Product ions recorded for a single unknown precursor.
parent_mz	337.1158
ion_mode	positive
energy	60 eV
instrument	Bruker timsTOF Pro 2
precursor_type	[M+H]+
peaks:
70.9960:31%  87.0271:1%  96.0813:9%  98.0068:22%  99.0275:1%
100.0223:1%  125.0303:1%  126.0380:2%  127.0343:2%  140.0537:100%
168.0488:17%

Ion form [M+H]+; neutral M computed as 337.1158 - 1.0073 = 336.1085.
Elemental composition C15H20N4OS2 (+2.0 ppm, RDBE 8), picked from 80 formulas within 10 ppm.
Fragments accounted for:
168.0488 C8H10NOS+, loss of C7H11N3S
140.0537 C7H10NS+, loss of C8H11N3OS
98.0068 C4H4NS+, loss of C11H17N3OS
Bond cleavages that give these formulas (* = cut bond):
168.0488 *C(=O)c1sc(C(C)C)nc1C
140.0537 *c1sc(C(C)C)nc1C
98.0068 *c1nc(C)c(*)s1
Spectrum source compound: Cc1nc(C(C)C)sc1C(=O)N1CCN(c2nccs2)CC1, C15H20N4OS2.
